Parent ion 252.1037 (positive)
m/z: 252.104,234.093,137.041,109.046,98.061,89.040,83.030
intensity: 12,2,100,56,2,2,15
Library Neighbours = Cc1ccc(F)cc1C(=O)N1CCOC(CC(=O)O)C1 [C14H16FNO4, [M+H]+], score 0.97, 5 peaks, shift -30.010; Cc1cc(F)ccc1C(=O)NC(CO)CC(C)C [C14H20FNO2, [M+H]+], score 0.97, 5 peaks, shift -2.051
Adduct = [M+H]+
Formula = C13H14FNO3
Precursor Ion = C13H15FNO3+
Fragments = 137.041 C8H6FO+; 109.046 C7H6F+
Diagnostic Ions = 109.046 = fluorobenzyl
Smiles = Cc1ccc(C(=O)N2CCC(C(=O)O)C2)cc1F
Instrument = Bruker timsTOF Pro 2
Collision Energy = 20/40/60 eV combined
Ccs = 154.7
